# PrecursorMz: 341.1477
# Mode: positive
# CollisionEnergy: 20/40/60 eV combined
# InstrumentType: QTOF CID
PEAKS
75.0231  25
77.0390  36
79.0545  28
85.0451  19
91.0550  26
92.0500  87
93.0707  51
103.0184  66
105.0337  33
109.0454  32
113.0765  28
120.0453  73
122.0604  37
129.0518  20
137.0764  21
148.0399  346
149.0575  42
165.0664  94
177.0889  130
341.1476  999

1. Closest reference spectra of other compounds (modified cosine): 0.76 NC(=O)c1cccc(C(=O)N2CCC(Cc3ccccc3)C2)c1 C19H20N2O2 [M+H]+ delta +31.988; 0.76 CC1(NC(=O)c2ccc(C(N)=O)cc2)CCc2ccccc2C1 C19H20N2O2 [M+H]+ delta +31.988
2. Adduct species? [M+H]+
3. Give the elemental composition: C17H19F3N2O2
4. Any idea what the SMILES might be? C1CC2CC(CC(F)(F)F)CC1N2C(=O)c1cccc(C(N)=O)c1
